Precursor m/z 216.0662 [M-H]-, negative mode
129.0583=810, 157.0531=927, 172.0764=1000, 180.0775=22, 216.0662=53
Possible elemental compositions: C12H11NO3 (-1.9 ppm), C7H12ClN5O (+2.0 ppm), C6H12N5O2P (+2.8 ppm), C7H11F4NO2 (+4.1 ppm); 5 CHNOPSFCl formulas within 5 ppm
Formula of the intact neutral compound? C12H11NO3
Which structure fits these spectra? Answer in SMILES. COc1cccc(-c2c[nH]cc2C(=O)O)c1
Can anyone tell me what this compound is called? 4-(3-methoxyphenyl)-1H-pyrrole-3-carboxylic acid
Instrument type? Orbitrap ID-X, MSn scans merged into one pseudo-MS2
Energy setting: stepped or merged NCE 15/20/40/60
